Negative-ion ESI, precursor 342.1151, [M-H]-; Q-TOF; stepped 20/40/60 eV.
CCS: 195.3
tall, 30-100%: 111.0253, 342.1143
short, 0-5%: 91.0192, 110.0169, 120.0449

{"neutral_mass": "343.1220", "candidate_formulas": "C19H18FNO4 (+1.1 ppm), C7H18F5N7OS (+2.9 ppm), C10H17F4N7S (+6.3 ppm); 65 CHNOPSFCl formulas within 10 ppm", "formula": "C19H18FNO4", "fragments": "111.0253 C6H4FO-, 91.0192 C6H3O-", "rdbe": "11", "smiles": "O=C(O)c1cccc(C(=O)N2CCC(Oc3ccc(F)cc3)CC2)c1", "name": "3-[4-(4-fluorophenoxy)piperidine-1-carbonyl]benzoic acid"}
